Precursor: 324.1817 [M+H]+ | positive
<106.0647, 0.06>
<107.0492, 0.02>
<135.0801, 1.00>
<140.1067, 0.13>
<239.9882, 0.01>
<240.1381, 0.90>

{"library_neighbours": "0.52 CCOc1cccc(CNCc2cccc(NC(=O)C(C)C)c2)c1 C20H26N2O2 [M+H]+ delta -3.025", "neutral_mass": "323.1746", "candidate_formulas": "C18H21N5O (-0.6 ppm), C18H29NS2 (+0.9 ppm), C15H22FN5O2 (-4.1 ppm); 11 CHNOPSFCl formulas within 5 ppm", "formula": "C18H21N5O", "fragments": "240.1381 C16H18NO+, 135.0801 C9H11O+, 106.0647 C7H8N+", "smiles": "CCOc1ccc(CNc2ccc(CNc3ncn[nH]3)cc2)cc1", "instrument": "Orbitrap ID-X", "collision_energy": "20% (normalized)"}
